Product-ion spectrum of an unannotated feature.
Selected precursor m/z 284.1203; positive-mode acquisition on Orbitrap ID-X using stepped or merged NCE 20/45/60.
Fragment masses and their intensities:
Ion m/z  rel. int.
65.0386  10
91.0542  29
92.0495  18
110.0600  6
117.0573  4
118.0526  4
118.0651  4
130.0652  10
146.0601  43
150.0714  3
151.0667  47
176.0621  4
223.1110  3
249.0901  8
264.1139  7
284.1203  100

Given [M+H]+, one obtains M = 284.1203 - 1.0073 = 283.1130 Da.
Candidates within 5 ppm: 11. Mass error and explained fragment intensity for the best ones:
C13H15F2N3O2 -0.7 ppm, 95%
C14H19FNO2P -2.5 ppm, 64%
C15H19ClFNO -3.2 ppm, 64%
C16H14FN3O +3.3 ppm, 100%
C16H17N3S -4.6 ppm, 43%
Fragment-based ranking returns C16H14FN3O; error = +3.3 ppm, RDBE = 11.
Interpretation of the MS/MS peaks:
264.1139 C16H14N3O+, loss of hydrogen fluoride (FH)
249.0901 C15H11N3O+, loss of CH4F
176.0621 C9H7FN3+, loss of C7H8O
151.0667 C8H8FN2+, loss of C8H7NO
91.0542 C7H7+, loss of C9H8FN3O
Which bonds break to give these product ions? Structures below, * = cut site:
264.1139 *Cc1nc2ccc(N)cc2c(=O)n1-c1ccccc1C
249.0901 *c1nc2ccc(N)cc2c(=O)n1-c1ccccc1C
91.0542 *c1ccccc1C
Class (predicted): Diazanaphthalenes / Benzodiazines
Hit: afloqualone, C16H14FN3O, Cc1ccccc1-n1c(CF)nc2ccc(N)cc2c1=O
